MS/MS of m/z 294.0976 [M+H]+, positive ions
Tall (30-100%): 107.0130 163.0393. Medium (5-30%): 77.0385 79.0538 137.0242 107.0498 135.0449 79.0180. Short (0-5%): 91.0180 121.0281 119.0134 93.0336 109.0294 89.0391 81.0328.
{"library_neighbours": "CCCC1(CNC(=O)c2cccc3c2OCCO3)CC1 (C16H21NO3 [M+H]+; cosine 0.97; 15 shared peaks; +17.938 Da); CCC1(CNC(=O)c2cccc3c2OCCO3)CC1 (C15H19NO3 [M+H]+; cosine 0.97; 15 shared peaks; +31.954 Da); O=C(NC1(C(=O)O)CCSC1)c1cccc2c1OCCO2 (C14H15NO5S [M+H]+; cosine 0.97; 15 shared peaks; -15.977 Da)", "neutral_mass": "293.0899", "formula": "C14H15NO6", "groups": "carboxylic acid; amide; benzene ring; morpholine", "smiles": "O=C(O)C1CN(C(=O)c2cccc3c2OCCO3)CCO1", "instrument": "Bruker timsTOF Pro 2", "collision_energy": "60 eV", "ccs": "160.3"}
